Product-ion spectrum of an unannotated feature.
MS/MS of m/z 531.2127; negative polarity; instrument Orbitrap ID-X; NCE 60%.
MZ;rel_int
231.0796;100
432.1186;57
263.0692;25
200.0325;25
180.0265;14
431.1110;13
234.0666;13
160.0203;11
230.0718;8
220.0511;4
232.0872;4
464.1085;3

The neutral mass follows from [M-H]- as 531.2127 + 1.0073 = 532.2200 Da.
Taking C29H27F3N6O from the 202 candidates at 5 ppm (+0.2 ppm error, RDBE 18).
Fragment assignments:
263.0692 C15H10F3O-, loss of C14H16N6
232.0872 C15H10N3-, loss of C14H16F3N3O
230.0718 C15H8N3-, loss of C14H18F3N3O
200.0325 C9H5F3NO-, loss of C20H21N5
180.0265 C9H4F2NO-, loss of C20H22FN5
Substructure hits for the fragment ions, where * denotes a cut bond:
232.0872 *c1ccc(C)c(C#Cc2cnc3cccnn23)c1
230.0718 *c1ccc(C)c(C#Cc2cnc3cccnn23)c1
200.0325 *Cc1ccc(NC(*)=O)cc1C(F)(F)F
Answer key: Ponatinib (C29H27F3N6O); SMILES Cc1ccc(C(=O)Nc2ccc(CN3CCN(C)CC3)c(C(F)(F)F)c2)cc1C#Cc1cnc2cccnn12
